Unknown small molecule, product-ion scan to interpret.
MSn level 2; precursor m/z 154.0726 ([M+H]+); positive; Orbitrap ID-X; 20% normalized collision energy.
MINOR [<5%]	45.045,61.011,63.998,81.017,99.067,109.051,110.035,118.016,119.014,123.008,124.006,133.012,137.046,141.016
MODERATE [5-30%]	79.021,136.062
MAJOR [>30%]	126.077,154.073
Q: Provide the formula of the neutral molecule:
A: C5H7N5O
Q: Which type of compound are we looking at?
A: Pyrimidines and pyrimidine derivatives
Q: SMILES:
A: Nc1ncnc(N)c1NC=O
